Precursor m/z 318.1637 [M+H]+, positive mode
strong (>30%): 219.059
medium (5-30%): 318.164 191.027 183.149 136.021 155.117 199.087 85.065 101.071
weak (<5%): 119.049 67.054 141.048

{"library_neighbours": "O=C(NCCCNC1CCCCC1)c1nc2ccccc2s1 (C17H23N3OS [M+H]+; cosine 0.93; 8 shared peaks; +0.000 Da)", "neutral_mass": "317.1562", "formula": "C17H23N3OS", "precursor_ion": "C17H24N3OS+", "fragments": "219.059 C11H11N2OS+, 191.027 C9H7N2OS+, 141.048 C6H9N2S+, 67.054 C5H7+", "smiles": "c1(-n2cccc2)nc(CC)c(C(=O)NC2CCC(C)CC2)s1", "name": "4-ETHYL-N-(4-METHYLCYCLOHEXYL)-2-(1H-PYRROL-1-YL)-1,3-THIAZOLE-5-CARBOXAMIDE", "instrument": "Orbitrap ID-X", "collision_energy": "30% (normalized)"}
